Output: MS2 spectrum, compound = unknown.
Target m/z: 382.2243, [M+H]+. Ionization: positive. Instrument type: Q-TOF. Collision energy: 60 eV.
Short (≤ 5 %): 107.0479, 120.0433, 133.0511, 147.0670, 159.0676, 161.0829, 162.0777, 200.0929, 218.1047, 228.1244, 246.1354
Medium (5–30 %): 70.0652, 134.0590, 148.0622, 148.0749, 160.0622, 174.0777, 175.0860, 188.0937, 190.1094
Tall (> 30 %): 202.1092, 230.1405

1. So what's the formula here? C21H27N5O2
2. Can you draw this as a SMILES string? Cc1ccc(C)c(OCC(O)Cn2cnc3c(N4CCCC4)ncnc32)c1C
